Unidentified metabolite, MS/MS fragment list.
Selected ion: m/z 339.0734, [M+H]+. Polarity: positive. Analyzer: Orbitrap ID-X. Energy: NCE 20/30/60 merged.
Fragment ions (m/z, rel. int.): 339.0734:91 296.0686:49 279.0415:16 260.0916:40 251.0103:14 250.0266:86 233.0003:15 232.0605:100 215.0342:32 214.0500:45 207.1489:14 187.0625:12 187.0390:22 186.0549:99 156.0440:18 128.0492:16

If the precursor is [M+H]+, then M = 339.0734 - 1.0073 = 338.0661 Da.
51 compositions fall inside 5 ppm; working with C15H15ClN2O5 (-2.4 ppm; RDBE 9).
So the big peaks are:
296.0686 C14H15ClNO4+, loss of isocyanic acid (CHNO)
260.0916 C14H14NO4+, loss of CH2ClNO
250.0266 C12H9ClNO3+, loss of C3H7NO2
232.0605 C12H10NO4+, loss of C3H6ClNO
215.0342 C12H7O4+, loss of C3H9ClN2O
214.0500 C12H8NO3+, loss of C3H8ClNO2
186.0549 C11H8NO2+, loss of C4H8ClNO3
Annotation: CCOC(=O)C1=C(C)NC(=O)NC1c1cc2c(cc1Cl)OCO2, C15H15ClN2O5
